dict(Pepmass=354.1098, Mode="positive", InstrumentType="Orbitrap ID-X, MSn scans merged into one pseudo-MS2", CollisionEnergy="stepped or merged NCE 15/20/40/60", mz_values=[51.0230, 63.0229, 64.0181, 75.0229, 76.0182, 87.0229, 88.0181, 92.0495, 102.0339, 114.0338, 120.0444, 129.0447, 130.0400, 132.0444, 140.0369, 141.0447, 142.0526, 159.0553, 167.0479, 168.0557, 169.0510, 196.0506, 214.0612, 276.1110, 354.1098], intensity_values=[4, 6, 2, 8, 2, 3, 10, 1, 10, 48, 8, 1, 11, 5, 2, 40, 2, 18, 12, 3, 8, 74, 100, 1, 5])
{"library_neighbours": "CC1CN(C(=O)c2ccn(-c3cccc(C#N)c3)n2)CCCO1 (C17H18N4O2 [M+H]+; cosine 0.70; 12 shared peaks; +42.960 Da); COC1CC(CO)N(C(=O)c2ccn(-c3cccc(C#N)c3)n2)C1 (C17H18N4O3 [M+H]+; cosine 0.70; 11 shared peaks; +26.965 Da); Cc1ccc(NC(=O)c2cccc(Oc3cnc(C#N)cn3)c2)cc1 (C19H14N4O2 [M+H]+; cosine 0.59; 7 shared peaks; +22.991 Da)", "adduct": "[M+H]+", "formula": "C19H11N7O", "fragments": "196.0506 C11H6N3O+, 167.0479 C10H5N3+, 141.0447 C9H5N2+", "smiles": "N#Cc1cccc(-n2ccc(-c3nc(-c4n[nH]c5ccccc45)no3)n2)c1"}
